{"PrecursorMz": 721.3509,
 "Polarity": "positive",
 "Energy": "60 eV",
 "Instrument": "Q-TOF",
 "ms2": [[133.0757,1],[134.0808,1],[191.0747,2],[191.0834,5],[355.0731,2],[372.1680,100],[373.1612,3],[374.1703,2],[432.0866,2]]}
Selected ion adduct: [2M+Na]+
Based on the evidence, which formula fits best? C18H24FN3O3
Rings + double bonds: 8
Functional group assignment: amide, urea, benzene ring, piperidine, morpholine, aryl fluoride
SMILES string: CC(=O)N1CCC(NC(=O)N2CCOC(c3ccccc3F)C2)CC1
